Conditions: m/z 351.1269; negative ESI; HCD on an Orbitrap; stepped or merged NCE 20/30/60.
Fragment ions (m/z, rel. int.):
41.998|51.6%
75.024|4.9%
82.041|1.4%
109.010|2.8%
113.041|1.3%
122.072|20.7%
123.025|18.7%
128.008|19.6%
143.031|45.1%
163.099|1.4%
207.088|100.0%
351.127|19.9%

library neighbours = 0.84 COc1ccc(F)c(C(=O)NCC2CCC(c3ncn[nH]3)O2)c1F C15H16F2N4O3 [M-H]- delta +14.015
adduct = [M-H]-
candidate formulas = C16H18F2N4O3 (-1.5 ppm), C12H25N4O4PS (+2.2 ppm), C9H24ClF2N6O2P (-3.7 ppm); 41 CHNOPSFCl formulas within 5 ppm
formula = C16H18F2N4O3
fragments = 207.088 C9H11N4O2-, 143.031 C7H5F2O-, 128.008 C6H2F2O-, 123.025 C7H4FO-, 122.072 C6H8N3-, 41.998 CNO-
smiles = COc1ccc(F)c(C(=O)NCC2CCC(c3n[nH]c(C)n3)O2)c1F
name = 2,6-difluoro-3-methoxy-N-{[(2R,5S)-5-(3-methyl-1H-1,2,4-triazol-5-yl)oxolan-2-yl]methyl}benzamide
